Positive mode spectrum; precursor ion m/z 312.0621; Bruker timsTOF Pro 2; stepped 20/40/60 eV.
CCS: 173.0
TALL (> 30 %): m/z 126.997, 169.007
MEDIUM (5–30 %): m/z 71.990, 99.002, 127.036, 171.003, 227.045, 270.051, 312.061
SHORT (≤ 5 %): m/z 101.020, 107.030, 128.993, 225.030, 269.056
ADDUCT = [M+H]+
PRECURSOR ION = C13H12F2N3O2S+
FORMULA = C13H11F2N3O2S
SMILES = c1(F)cc(F)cc(CNC(=O)c2csc(NC(C)=O)n2)c1
NAME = N-[(3,5-difluorophenyl)methyl]-2-acetamido-1,3-thiazole-4-carboxamide
